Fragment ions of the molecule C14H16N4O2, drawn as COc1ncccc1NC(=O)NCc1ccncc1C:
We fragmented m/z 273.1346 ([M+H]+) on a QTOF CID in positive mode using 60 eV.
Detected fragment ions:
77.0390, 78 C6H5+;
79.0547, 66;
92.0498, 121 C6H6N+;
93.0573, 119 C6H7N+;
94.0652, 396 C6H8N+;
106.0651, 402 C7H8N+;
107.0733, 1000 C7H9N+;
110.0478, 119 C5H6N2O+;
119.0597, 53 C7H7N2+;
121.0757, 131 C7H9N2+;
136.0270, 61 C6H4N2O2+;
149.0714, 231 C8H9N2O+
